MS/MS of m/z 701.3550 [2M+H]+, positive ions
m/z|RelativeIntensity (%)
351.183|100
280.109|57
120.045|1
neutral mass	350.1743
formula	C20H22N4O2
fragments	351.183 C20H23N4O2+, 280.109 C16H14N3O2+
smiles	O=C(Nc1ccc(C(=O)N2CCCC2)cc1)C1CCc2ncncc2C1
instrument	Bruker timsTOF Pro 2
collision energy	40 eV
ccs	259.7
